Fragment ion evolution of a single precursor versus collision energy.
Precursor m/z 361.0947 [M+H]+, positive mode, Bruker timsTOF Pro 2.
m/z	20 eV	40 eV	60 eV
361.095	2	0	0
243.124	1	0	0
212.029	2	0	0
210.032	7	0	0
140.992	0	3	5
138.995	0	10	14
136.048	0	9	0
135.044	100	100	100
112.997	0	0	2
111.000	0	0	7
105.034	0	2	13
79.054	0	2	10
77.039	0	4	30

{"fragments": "138.995 C7H4ClO+, 135.044 C8H7O2+, 105.034 C7H5O+, 77.039 C6H5+", "formula": "C18H17ClN2O4", "smiles": "O=C(CCNC(=O)c1ccc(Cl)cc1)NCc1ccc2c(c1)OCO2"}
